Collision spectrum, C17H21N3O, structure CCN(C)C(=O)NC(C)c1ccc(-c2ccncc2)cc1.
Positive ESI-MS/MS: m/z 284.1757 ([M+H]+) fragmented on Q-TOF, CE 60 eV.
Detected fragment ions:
Major [> 30 %] | 155.073 [C11H9N+], 181.077 [C12H9N2+], 182.097 [C13H12N+]
Moderate [5–30 %] | 154.066 [C11H8N+], 167.073 [C12H9N+]
Minor [≤ 5 %] | 225.103 [C14H13N2O+]
